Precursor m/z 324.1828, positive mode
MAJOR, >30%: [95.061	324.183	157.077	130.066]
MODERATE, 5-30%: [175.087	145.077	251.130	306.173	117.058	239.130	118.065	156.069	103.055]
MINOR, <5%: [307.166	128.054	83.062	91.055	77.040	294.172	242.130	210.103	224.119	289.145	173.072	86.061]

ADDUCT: [M+H]+
FORMULA: C18H21N5O
FRAGMENTS: 306.173 C18H20N5+; 175.087 C10H11N2O+; 157.077 C10H9N2+; 145.077 C9H9N2+; 95.061 C5H7N2+
NEUTRAL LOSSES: H2O (water) to 306.173
GROUPS: secondary amine, benzene ring, pyrazole
SMILES: Cn1nccc1CNC1CCOC1c1ccnn1-c1ccccc1
NAME: (2S,3S)-N-[(1-methyl-1H-pyrazol-5-yl)methyl]-2-(1-phenyl-1H-pyrazol-5-yl)oxolan-3-amine
INSTRUMENT: Bruker timsTOF Pro 2
COLLISION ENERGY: 20/40/60 eV combined
CCS: 171.0
